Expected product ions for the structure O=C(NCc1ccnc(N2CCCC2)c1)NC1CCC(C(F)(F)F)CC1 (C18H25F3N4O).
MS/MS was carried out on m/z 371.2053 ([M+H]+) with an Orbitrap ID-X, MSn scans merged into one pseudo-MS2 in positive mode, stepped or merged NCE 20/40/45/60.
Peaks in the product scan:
63.0229:41[C5H3+] 120.0681:18[C7H8N2+] 150.0661:11[C7H8N3O+] 161.1073:7[C10H13N2+] 162.0661:81[C8H8N3O+] 202.0975:52[C11H12N3O+] 204.1131:100[C11H14N3O+]
